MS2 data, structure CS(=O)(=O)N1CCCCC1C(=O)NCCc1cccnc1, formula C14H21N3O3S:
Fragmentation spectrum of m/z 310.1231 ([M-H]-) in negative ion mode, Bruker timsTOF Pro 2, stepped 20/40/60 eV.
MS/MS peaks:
78.9857  1.00 (CH3O2S-), 232.1458  0.48 (C13H18N3O-), 92.0504  0.46 (C6H6N-), 63.9623  0.31 (O2S-), 310.1211  0.13 (C14H20N3O3S-), 127.0874  0.07 (C6H11N2O-)
